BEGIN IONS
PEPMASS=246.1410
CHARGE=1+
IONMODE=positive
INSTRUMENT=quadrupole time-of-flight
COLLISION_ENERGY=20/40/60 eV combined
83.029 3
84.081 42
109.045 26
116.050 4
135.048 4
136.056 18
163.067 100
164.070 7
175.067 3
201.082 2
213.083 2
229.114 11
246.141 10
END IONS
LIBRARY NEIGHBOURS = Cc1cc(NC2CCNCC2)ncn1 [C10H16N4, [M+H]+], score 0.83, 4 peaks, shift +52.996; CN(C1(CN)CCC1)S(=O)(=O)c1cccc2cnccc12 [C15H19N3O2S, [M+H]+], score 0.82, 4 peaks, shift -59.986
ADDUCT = [M+H]+
NEUTRAL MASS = 245.1328
FORMULA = C14H16FN3
FRAGMENTS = 229.114 C14H14FN2+, 163.067 C9H8FN2+, 116.050 C8H6N+, 109.045 C7H6F+, 84.081 C5H10N+
DIAGNOSTIC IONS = 109.045 = fluorobenzyl; 84.081 = tetrahydropyridinium (piperidine type)
SMILES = Fc1cccc(-c2c[nH]c(C3CCCCN3)n2)c1
